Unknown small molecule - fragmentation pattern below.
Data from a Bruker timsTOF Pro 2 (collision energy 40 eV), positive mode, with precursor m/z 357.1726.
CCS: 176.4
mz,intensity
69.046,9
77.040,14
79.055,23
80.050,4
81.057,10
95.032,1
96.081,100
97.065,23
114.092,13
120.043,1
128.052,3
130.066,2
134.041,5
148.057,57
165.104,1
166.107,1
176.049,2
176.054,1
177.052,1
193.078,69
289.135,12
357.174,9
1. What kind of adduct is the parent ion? [M+H]+
2. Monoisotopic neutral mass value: 356.1649
3. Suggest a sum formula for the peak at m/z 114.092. C6H12NO+
4. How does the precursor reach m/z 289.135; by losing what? C3H4N2
5. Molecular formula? C19H21FN4O2
6. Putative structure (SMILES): N#Cc1ccc(CCC(=O)NC2CC(Cn3ccnc3)CC2O)c(F)c1
